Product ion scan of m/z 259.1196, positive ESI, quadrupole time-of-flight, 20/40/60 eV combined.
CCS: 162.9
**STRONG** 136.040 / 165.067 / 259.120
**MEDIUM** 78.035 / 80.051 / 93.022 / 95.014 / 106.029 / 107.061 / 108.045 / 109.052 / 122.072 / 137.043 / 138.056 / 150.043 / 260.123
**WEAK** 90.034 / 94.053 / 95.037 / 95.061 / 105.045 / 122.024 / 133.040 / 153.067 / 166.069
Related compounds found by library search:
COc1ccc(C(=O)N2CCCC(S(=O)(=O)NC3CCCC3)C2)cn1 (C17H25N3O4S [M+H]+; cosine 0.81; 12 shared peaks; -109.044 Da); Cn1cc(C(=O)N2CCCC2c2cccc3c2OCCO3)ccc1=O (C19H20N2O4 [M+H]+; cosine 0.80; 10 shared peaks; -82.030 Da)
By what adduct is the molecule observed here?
[M+H]+
Empirical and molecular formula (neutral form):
C13H14N4O2
Functional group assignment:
amide, methoxy, pyridine, pyrazole
Structure, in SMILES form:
COc1ccc(C(=O)N2CCc3[nH]ncc3C2)cn1
Proper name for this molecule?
2-methoxy-5-{1H,4H,5H,6H,7H-pyrazolo[4,3-c]pyridine-5-carbonyl}pyridine
